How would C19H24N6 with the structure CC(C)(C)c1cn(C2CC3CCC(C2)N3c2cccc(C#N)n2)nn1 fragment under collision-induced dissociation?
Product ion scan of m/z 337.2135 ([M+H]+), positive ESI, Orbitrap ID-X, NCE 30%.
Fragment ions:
(93.069,90) [C7H9+] | (120.055,89) [C6H6N3+] | (212.118,1000) [C13H14N3+]
